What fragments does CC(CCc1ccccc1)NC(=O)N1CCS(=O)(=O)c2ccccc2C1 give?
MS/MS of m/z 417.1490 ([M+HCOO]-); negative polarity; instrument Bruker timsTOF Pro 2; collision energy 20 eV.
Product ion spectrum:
M/Z,intensity,assignment
371.143,100,C20H23N2O3S-
196.044,79,C9H10NO2S-
132.082,23,C9H10N-
307.181,8,C20H23N2O-
